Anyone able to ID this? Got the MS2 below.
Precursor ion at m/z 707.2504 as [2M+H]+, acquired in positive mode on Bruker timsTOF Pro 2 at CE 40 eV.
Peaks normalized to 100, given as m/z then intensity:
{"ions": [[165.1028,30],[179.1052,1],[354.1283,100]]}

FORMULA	C16H20FN3O3S
SMILES	Cc1nnc(CC2CCC(NS(=O)(=O)c3cc(F)ccc3C)C2)o1
NAME	5-fluoro-2-methyl-N-[(1S,3R)-3-[(5-methyl-1,3,4-oxadiazol-2-yl)methyl]cyclopentyl]benzene-1-sulfonamide
